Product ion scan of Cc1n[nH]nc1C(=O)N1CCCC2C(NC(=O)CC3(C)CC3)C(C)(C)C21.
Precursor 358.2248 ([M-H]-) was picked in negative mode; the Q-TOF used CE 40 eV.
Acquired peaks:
mz & Rel. Int. \\
191.094 & 100 \\
358.226 & 53 \\
150.068 & 26 \\
262.168 & 19 \\
245.141 & 13 \\
122.061 & 4 \\
136.113 & 2 \\
82.041 & 2 \\
288.148 & 2 \\
